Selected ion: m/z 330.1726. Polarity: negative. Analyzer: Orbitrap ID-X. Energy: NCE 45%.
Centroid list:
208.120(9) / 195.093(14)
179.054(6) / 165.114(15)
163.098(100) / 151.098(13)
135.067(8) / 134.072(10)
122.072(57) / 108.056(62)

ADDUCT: [M-H]-
FORMULA: C17H22FN5O
SMILES: Cc1nc(C2CCN(CC(=O)NCc3ccc(C)c(F)c3)C2)n[nH]1
